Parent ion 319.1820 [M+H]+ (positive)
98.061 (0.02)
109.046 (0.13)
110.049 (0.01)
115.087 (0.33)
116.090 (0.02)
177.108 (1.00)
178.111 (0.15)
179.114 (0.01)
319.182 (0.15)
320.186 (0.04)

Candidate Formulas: C18H23FN2O2 (+1.2 ppm), C15H24F2N2O3 (-2.4 ppm), C11H20F2N8O (+6.0 ppm), C15H27FN2O2S (-9.4 ppm); 24 CHNOPSFCl formulas within 10 ppm
Formula: C18H23FN2O2
Fragments: 177.108 C12H14F+; 115.087 C5H11N2O+; 109.046 C7H6F+
Rdbe: 8
Groups: amide, benzene ring, pyrrolidine, aryl fluoride
Name: 1-[1-(4-fluorophenyl)cyclohexanecarbonyl]pyrrolidine-3-carboxamide
Smiles: NC(=O)C1CCN(C(=O)C2(c3ccc(F)cc3)CCCCC2)C1
Instrument: Bruker timsTOF Pro 2
Collision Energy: 20 eV
Ccs: 171.5
